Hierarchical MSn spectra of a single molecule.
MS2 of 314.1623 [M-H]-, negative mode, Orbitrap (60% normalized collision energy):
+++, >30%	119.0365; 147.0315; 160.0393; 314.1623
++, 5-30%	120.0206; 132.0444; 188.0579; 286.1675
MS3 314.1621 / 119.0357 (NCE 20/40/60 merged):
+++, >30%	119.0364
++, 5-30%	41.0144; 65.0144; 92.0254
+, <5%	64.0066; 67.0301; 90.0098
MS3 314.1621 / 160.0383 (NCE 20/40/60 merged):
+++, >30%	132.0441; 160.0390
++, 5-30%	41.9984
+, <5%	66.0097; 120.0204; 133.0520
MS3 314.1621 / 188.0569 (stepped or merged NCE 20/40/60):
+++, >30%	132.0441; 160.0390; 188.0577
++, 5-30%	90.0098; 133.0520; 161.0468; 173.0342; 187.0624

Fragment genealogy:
C16H20N5O2-, minus C11H17NO2 gives C5H3N4-
C16H20N5O2-, minus C8H14O gives C8H6N5O-
- Predicted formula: C16H21N5O2
- SMILES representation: CC(C)(C)C1CCN(C(=O)c2nc3cncnc3[nH]c2=O)CC1
